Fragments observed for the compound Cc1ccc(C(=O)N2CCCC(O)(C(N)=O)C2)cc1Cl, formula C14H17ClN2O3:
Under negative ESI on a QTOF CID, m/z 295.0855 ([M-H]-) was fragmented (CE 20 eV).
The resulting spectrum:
295.085: 1.00 C14H16ClN2O3-; 259.064: 0.05 C14H12ClN2O-; 250.065: 0.85 C13H13ClNO2-; 232.054: 0.32 C13H11ClNO-
Collision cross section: 170.0
